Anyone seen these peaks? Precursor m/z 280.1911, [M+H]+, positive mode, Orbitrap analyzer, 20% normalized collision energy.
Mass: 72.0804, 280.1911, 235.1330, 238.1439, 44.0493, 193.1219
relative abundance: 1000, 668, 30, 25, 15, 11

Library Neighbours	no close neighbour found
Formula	C16H25NO3
Fragments	235.1330 C14H19O3+, 72.0804 C4H10N+
Name	Moxisylyte
Smiles	CC(C)c1cc(OC(C)=O)c(C)cc1OCCN(C)C
